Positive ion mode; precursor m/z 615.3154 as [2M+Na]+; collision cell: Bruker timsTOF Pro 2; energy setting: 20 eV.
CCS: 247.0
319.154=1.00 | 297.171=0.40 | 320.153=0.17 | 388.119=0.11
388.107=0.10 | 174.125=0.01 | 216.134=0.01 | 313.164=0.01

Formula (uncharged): C17H20N4O. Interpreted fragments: 319.154 C17H20N4NaO+. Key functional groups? urea; benzene ring; pyrazole. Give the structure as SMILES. Cn1cc(NC(=O)N2CC3(CCC3)C2c2ccccc2)cn1.
